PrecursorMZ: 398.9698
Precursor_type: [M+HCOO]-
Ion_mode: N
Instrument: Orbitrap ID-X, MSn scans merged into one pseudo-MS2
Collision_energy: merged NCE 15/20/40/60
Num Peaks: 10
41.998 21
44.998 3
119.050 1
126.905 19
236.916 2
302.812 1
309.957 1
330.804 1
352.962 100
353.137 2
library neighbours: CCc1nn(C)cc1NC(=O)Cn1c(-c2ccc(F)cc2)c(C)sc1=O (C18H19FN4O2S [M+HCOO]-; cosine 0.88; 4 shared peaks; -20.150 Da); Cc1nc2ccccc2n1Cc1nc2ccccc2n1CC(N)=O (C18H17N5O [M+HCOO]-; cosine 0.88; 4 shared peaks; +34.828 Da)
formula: C9H11IN2O5
diagnostic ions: 126.905 = iodide, 41.998 = cyanate
name: idoxuridine
smiles: O=c1[nH]c(=O)n(C2CC(O)C(CO)O2)cc1I
